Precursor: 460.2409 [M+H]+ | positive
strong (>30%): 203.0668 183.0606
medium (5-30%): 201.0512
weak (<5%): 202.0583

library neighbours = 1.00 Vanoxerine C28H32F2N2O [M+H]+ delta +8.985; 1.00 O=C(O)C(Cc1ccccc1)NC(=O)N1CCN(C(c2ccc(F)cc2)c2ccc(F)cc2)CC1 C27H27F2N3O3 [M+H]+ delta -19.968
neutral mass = 459.2333
formula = C25H31F2N3O3
precursor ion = C25H32F2N3O3+
rdbe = 11
name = C25H31F2N3O3
smiles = c1cc(C(c2ccc(F)cc2)N2CCN(C(=O)NC(C(=O)OC)C(C)CC)CC2)ccc1F
instrument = Orbitrap ID-X
collision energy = NCE 60%
